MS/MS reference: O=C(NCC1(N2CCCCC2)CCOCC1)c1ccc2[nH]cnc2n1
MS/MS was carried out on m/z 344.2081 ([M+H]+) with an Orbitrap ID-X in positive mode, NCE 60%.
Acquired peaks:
41.038:0.040 (C3H5+) / 43.018:0.034 (C2H3O+) / 67.054:0.057 (C5H7+) / 69.070:0.166 (C5H9+) / 79.054:0.063 (C6H7+) / 86.096:0.627 (C5H12N+) / 96.080:0.025 (C6H10N+) / 97.065:0.354 (C6H9O+) / 118.040:0.029 (C6H4N3+) / 136.050:1.000 / 146.035:0.100 (C7H4N3O+) / 163.061:0.117 (C7H7N4O+) / 164.045:0.560 / 211.098:0.030 (C12H11N4+)
